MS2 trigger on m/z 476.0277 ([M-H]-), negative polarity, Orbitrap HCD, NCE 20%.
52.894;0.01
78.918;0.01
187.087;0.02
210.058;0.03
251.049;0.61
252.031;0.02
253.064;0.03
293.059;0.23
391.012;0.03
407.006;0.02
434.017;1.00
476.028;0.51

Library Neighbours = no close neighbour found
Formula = C20H20BrN3O4S
Fragments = 434.017 C18H17BrN3O3S-, 391.012 C17H16BrN2O2S-, 293.059 C13H13N2O4S-, 251.049 C11H11N2O3S-
Neutral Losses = C2H2O (ketene) to 434.017
Name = N-[4-(3-{[(4-BROMOPHENYL)METHYL]SULFAMOYL}-4-METHYLPHENYL)-3-METHYL-1,2-OXAZOL-5-YL]ACETAMIDE
Smiles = CC(=O)Nc1onc(C)c1-c1ccc(C)c(S(=O)(=O)NCc2ccc(Br)cc2)c1
